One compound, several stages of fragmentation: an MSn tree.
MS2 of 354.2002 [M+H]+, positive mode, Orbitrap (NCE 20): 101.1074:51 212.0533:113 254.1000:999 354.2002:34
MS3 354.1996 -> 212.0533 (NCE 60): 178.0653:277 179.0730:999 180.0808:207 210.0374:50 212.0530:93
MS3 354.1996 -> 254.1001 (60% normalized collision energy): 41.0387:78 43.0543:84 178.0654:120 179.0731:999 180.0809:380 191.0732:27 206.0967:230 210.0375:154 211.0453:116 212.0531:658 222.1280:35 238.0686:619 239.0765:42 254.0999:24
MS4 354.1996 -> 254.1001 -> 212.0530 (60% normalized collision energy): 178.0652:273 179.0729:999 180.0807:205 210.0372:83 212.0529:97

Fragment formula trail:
C21H28N3S+ -(C8H18N2)-> C13H10NS+
C21H28N3S+ -(C5H12N2)-> C16H16NS+ -(C3H6)-> C13H10NS+
{"formula": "C21H27N3S", "smiles": "CC(C)c1ccc2c(c1)C(N1CCN(C)CC1)Cc1cccnc1S2"}
